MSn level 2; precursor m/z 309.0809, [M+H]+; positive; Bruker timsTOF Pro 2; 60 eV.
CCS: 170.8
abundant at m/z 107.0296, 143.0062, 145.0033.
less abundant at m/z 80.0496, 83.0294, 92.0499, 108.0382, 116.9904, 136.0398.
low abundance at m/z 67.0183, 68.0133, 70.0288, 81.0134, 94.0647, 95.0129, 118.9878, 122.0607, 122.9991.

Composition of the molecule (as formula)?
C15H14ClFN2O2
Suggested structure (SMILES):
Cc1cc(=O)c(C(=O)N(C)Cc2ccc(Cl)c(F)c2)c[nH]1
